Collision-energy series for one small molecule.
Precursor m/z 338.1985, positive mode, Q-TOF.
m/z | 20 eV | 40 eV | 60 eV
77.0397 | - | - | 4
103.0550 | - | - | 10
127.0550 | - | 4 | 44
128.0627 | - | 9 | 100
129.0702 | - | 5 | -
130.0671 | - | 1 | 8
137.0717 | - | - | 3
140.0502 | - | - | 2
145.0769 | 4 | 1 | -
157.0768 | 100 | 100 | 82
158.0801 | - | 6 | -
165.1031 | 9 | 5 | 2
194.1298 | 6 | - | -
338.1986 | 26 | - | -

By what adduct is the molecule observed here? [M+H]+. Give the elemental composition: C19H23N5O. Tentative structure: CCn1cc(C(=O)NCc2ccc(-c3ccn[nH]3)cc2)c(C(C)C)n1.
